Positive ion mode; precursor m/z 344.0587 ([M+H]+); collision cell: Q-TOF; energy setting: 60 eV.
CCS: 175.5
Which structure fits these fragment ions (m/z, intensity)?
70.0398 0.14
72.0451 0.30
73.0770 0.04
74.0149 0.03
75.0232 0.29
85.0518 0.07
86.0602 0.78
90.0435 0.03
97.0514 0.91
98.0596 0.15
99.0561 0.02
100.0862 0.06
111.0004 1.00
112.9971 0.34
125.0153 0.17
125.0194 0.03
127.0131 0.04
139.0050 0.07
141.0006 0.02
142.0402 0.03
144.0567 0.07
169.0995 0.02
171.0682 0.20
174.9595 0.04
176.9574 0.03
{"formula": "C12H14ClN5O3S", "groups": "amide, aniline nitrogen, sulfonamide, benzene ring, aryl chloride", "smiles": "CN(C)C(=O)Cn1cnc(NS(=O)(=O)c2ccccc2Cl)n1"}
